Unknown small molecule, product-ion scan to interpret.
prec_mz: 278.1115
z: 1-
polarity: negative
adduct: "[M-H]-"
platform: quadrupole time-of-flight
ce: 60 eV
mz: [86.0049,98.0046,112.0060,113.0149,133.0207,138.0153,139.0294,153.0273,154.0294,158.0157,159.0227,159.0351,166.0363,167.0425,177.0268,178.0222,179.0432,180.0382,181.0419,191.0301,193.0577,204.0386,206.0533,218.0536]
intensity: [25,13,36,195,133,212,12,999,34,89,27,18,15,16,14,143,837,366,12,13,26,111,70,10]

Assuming [M-H]-, what neutral mass results? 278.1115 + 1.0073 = 279.1188 Da.
Formula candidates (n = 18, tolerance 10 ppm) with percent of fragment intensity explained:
C9H13N9O2 -1.6 ppm, 93%
C14H15F2N3O +1.6 ppm, 97%
C7H12F3N9 +7.2 ppm, 87%
m/z 159.0351 is explained by C14H15F2N3O as C9H4FN2-; no subformula of C9H13N9O2 matches it.
The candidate C14H15F2N3O wins on explained fragment intensity; error +1.6 ppm, RDBE 8.
Formulas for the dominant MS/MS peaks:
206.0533 C10H6F2N3-, loss of C4H8O
204.0386 C10H4F2N3-, loss of C4H10O
180.0382 C8H4F2N3-, loss of C6H10O
179.0432 C9H5F2N2-, loss of C5H9NO
178.0222 C8H2F2N3-, loss of C6H12O
158.0157 C8HFN3-, loss of C6H13FO
Bond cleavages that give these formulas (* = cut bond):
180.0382 *Nc1cnc2cc(F)c(F)cc2n1
178.0222 *Nc1cnc2cc(F)c(F)cc2n1
Identity: (1r,4r)-4-[(6,7-difluoroquinoxalin-2-yl)amino]cyclohexan-1-ol, C14H15F2N3O, structure OC1CCC(Nc2cnc3cc(F)c(F)cc3n2)CC1.
